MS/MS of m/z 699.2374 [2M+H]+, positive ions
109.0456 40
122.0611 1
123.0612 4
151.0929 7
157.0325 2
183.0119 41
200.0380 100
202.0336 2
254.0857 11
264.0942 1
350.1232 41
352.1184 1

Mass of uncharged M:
349.1148
Give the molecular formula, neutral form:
C18H20FNO3S
Formula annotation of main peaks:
200.0380 C8H10NO3S+
Which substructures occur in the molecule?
amide; sulfone; benzene ring; aryl fluoride
Give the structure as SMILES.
CC(C)(CNC(=O)c1cccc(S(C)(=O)=O)c1)c1ccccc1F
MS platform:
Bruker timsTOF Pro 2
Which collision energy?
60 eV
Collision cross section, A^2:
256.9
